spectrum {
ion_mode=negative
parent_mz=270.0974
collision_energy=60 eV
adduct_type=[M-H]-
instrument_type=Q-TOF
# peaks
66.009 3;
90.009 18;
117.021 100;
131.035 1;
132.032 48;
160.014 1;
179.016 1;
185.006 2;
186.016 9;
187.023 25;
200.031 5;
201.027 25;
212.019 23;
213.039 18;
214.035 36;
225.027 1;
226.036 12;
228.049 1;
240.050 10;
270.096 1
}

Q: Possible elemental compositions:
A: C11H12F3N5 (+0.7 ppm), C12H17NO6 (-3.4 ppm), C10H17ClF3N3 (-6.0 ppm); 19 CHNOPSFCl formulas within 10 ppm
Q: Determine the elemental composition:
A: C11H12F3N5
Q: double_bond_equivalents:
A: 7
Q: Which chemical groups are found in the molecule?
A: piperidine; imidazole; pyrimidine; trifluoromethyl
Q: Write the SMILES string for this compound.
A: FC(F)(F)c1nc(N2CCCCC2)c2[nH]cnc2n1
